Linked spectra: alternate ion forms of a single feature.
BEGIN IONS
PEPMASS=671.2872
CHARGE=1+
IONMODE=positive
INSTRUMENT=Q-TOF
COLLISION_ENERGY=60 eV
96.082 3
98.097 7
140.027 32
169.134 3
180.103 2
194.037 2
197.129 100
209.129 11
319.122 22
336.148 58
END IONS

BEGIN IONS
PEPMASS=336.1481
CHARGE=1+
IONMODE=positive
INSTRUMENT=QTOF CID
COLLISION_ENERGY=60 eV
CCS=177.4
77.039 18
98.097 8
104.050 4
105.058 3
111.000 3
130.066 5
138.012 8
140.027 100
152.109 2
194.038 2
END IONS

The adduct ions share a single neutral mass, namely 335.1400 from 671.2872 as [2M+H]+; 335.1408 from 336.1481 as [M+H]+.
- Which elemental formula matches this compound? C17H22ClN3O2
- Fragment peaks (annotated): from the [2M+H]+ precursor, 336.148 C17H23ClN3O2+; 319.122 C17H20ClN2O2+; 209.129 C11H17N2O2+; 197.129 C10H17N2O2+; 140.027 C7H7ClN+
- What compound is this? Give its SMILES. NCC1CCCN(C(=O)C2CC(=O)N(c3ccccc3Cl)C2)C1
